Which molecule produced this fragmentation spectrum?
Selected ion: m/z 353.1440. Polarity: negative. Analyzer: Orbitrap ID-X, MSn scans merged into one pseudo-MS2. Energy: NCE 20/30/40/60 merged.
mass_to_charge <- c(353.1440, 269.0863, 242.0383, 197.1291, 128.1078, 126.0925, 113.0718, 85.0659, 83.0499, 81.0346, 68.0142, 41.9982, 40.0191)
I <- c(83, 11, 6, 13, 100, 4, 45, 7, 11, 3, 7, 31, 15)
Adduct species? [M-H]-
If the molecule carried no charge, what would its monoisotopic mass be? 354.1510
Identify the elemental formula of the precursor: C18H23ClFN2O2-
Fragment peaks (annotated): 269.0863 C13H15ClFN2O-, 197.1291 C10H17N2O2-, 128.1078 C7H14NO-, 113.0718 C5H9N2O-, 83.0499 C5H7O-, 68.0142 C3H2NO-, 41.9982 CNO-, 40.0191 C2H2N-
What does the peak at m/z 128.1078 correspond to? C7H14NO-
Precursor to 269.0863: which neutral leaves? C5H8O
Fingerprint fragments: 41.9982 = cyanate
Write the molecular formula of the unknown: C18H24ClFN2O2
Degrees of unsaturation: 7
Detected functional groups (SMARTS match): alcohol; urea; benzene ring; aryl fluoride; aryl chloride
Structure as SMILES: CN(CC1(O)CCCC1)C(=O)NC1CC(c2ccc(F)c(Cl)c2)C1
